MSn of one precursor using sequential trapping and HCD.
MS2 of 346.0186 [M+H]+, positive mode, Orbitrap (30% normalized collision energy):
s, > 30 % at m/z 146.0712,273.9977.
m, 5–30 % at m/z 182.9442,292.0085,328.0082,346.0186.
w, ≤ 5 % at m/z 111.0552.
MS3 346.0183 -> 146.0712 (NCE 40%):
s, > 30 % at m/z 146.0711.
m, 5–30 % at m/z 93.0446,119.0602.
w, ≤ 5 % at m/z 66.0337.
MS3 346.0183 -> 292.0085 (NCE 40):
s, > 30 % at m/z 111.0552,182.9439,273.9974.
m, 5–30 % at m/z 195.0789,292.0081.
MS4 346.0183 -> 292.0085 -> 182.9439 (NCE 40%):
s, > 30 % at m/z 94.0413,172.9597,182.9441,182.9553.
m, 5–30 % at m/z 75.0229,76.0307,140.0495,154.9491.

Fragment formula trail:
C15H13BrN3O2+ -(C7H5BrO2)-> C8H8N3+
C15H13BrN3O2+ -(C3H2O)-> C12H11BrN3O+ -(C5H7N3)-> C7H4BrO+
Formula	C15H12BrN3O2
Smiles	O=C1CCN(C(=O)c2ccc(Br)cc2)c2cnccc2N1
